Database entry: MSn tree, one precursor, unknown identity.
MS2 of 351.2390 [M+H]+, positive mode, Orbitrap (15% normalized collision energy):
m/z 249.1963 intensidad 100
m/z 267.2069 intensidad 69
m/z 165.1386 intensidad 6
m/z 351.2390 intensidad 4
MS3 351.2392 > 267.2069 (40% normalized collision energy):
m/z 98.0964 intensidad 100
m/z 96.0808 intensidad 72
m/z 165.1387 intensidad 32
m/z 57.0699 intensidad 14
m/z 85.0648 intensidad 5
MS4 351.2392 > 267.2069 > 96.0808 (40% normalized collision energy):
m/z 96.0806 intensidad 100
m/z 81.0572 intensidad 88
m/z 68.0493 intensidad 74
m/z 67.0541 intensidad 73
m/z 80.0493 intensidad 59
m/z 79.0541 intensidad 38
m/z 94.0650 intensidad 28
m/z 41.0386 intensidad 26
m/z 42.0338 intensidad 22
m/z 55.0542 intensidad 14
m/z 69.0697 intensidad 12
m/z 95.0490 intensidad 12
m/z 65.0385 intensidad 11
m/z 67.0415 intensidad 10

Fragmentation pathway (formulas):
C18H31N4O3+ -(C3H4N2O)-> C15H27N2O2+ -(C9H17NO2)-> C6H10N+
{"formula": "C18H30N4O3", "smiles": "Cc1noc(C2CC(O)CN2CC2CCN(C(=O)CC(C)C)CC2)n1"}
